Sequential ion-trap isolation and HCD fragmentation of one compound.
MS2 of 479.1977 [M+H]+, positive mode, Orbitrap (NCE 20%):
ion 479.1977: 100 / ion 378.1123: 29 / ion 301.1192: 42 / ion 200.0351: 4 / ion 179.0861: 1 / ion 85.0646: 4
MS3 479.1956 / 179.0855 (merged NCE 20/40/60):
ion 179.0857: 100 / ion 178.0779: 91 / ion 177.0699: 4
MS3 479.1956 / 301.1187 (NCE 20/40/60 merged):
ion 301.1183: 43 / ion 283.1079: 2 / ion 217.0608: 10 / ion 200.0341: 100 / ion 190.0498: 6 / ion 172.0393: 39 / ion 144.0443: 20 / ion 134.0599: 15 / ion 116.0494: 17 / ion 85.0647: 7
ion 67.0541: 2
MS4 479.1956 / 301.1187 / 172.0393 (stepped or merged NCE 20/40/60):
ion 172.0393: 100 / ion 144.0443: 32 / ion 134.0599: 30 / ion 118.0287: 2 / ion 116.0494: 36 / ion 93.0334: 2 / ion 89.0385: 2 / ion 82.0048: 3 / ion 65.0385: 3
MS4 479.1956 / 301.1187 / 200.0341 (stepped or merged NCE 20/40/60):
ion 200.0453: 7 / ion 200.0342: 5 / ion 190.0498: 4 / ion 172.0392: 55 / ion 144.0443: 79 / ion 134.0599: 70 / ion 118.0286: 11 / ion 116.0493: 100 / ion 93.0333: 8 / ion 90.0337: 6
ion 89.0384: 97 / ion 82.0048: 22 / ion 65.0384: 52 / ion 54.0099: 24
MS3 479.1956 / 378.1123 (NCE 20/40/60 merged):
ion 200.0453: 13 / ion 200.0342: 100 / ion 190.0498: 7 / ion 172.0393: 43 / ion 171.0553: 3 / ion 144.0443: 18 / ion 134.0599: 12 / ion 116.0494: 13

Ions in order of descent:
C30H27N2O4+, minus C16H16N2O4 gives C14H11+
C30H27N2O4+, minus C14H10 gives C16H17N2O4+, minus C6H11NO2 gives C10H6NO2+
C30H27N2O4+, minus C14H10 gives C16H17N2O4+, minus C5H11NO gives C11H6NO3+
C30H27N2O4+, minus C5H11NO gives C25H16NO3+
FORMULA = C30H26N2O4
SMILES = O=C(NCC1CCCO1)c1cccc(N2C(=O)C3C4c5ccccc5C(c5ccccc54)C3C2=O)c1
